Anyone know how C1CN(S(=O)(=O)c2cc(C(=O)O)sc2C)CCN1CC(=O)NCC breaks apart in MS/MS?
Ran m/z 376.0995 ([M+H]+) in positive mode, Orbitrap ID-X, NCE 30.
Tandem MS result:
# +++, > 30 %
303.047 [C11H15N2O4S2+]
# ++, 5–30 %
97.076 [C5H9N2+]
# +, ≤ 5 %
99.092 [C5H11N2+] 155.016 330.094 [C13H20N3O3S2+] 376.099 [C14H22N3O5S2+]
